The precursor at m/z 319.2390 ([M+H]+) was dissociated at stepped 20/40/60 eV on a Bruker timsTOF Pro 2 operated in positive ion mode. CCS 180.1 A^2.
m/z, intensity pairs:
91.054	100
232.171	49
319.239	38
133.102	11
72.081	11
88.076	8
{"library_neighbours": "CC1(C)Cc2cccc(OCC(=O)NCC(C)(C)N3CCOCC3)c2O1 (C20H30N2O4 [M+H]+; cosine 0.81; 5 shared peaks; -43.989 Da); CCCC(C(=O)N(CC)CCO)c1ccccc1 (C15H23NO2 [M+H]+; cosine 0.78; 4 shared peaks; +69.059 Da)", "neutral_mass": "318.2307", "formula": "C19H30N2O2", "fragments": "232.171 C15H22NO+, 133.102 C10H13+, 91.054 C7H7+", "neutral_losses": "C4H9NO (morpholine) to 232.171", "name": "N-[2-methyl-2-(morpholin-4-yl)propyl]-2-phenylpentanamide", "smiles": "CCCC(C(=O)NCC(C)(C)N1CCOCC1)c1ccccc1"}
